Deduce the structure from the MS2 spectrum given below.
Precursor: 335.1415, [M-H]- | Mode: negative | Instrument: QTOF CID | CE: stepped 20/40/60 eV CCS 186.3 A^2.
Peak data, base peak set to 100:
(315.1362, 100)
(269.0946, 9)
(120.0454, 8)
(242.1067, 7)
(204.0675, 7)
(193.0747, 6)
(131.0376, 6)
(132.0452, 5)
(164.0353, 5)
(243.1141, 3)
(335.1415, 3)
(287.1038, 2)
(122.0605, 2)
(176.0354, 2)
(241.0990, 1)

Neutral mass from [M-H]-: 335.1415 + 1.0073 = 336.1488 Da.
Elemental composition C17H21FN2O4 (+0.7 ppm, RDBE 8), picked from 50 formulas within 10 ppm.
Which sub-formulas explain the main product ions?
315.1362 C17H19N2O4-, loss of hydrogen fluoride (FH)
243.1141 C14H15N2O2-, loss of C3H5FO2
132.0452 C8H6NO-, loss of C9H14FNO3
131.0376 C8H5NO-, loss of C9H15FNO3
120.0454 C7H6NO-, loss of C10H14FNO3
Substructure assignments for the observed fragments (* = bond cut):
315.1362 *c1cc(C)c(C(=O)OCC)cc1NC(=O)C1CCN(C)C(=O)C1
243.1141 *c1cc(NC(=O)C2CCN(C)C(=O)C2)c(*)cc1C
The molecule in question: ethyl 4-fluoro-2-methyl-5-(1-methyl-2-oxopiperidine-4-amido)benzoate (C17H21FN2O4), SMILES CCOC(=O)c1cc(NC(=O)C2CCN(C)C(=O)C2)c(F)cc1C.
